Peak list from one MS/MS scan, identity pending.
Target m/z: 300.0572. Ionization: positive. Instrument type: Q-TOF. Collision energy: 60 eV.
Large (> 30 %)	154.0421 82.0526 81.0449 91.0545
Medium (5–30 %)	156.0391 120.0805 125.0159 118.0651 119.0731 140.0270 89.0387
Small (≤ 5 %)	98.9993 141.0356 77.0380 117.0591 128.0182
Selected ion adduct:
[M+H]+
Monoisotopic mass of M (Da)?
299.0495
Assigned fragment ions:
154.0421 C8H9ClN+; 82.0526 C4H6N2+; 81.0449 C4H5N2+
m/z 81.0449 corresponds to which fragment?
C4H5N2+
Notable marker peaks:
125.0159 = chlorobenzyl, 77.0380 = phenyl
State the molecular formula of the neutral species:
C12H14ClN3O2S
RDB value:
7
Which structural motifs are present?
aniline nitrogen; sulfonamide; benzene ring; pyrazole; aryl chloride
What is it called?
N-(3-chloro-4-methylphenyl)-N,5-dimethyl-1H-pyrazole-4-sulfonamide
Resolved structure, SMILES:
O=S(=O)(c1cn[nH]c1C)N(C)c1ccc(C)c(Cl)c1
